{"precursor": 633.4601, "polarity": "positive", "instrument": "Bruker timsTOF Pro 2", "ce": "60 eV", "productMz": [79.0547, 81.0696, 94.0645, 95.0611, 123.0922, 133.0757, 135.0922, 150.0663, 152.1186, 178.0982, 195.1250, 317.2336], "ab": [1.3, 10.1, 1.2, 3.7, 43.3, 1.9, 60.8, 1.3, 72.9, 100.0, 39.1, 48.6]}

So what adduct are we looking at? [2M+H]+. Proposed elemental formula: C18H28N4O. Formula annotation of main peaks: 178.0982 C9H12N3O+, 152.1186 C8H14N3+, 135.0922 C8H11N2+. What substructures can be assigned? urea, pyrrolidine, pyrazole. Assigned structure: Cn1cc(C2CCN(C(=O)NCC3(C4CCC4)CCC3)C2)cn1.
